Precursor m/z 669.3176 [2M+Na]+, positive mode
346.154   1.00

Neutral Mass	323.1645
Formula	C16H22FN3O3
Fragments	346.154 C16H22FN3NaO3+
Instrument	Bruker timsTOF Pro 2
Collision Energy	60 eV
Ccs	248.4
